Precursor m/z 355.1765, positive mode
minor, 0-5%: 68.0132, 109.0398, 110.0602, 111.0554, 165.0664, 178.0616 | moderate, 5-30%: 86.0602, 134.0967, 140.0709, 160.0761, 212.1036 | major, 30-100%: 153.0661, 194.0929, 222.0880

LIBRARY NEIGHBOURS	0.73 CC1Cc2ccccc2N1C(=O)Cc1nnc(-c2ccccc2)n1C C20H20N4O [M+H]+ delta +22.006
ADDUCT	[M+H]+
FORMULA	C19H22N4O3
FRAGMENTS	222.0880 C10H12N3O3+, 194.0929 C9H12N3O2+, 134.0967 C9H12N+
GROUPS	amide, benzene ring, morpholine, pyrimidine
SMILES	CC1Cc2ccccc2N1C(=O)Cc1nc(=O)cc(N2CCOCC2)[nH]1
INSTRUMENT	Orbitrap ID-X
COLLISION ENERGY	NCE 45%
